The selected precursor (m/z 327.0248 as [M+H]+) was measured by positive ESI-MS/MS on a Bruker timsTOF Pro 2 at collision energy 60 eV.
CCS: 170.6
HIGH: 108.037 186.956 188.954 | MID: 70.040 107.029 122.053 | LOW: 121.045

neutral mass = 326.0179
formula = C12H12BrFN4O
groups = amide; benzene ring; aryl fluoride; aryl bromide
smiles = CC(C(=O)NCc1cc(Br)ccc1F)n1cncn1
